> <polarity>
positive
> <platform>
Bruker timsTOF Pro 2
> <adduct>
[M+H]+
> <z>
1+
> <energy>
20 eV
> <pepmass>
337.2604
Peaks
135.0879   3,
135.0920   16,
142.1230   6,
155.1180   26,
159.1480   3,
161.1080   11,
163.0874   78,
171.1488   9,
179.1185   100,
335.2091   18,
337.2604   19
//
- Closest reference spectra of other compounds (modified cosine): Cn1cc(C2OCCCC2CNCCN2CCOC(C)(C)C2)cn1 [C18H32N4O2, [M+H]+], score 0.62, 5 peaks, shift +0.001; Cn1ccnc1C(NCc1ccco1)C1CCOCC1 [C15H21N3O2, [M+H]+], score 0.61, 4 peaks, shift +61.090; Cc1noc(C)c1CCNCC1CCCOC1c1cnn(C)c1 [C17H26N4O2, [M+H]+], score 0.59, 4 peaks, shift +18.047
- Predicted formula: C18H32N4O2
- What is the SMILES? Cn1cc(C2OCCCC2CNCCN2CCOCC2(C)C)cn1
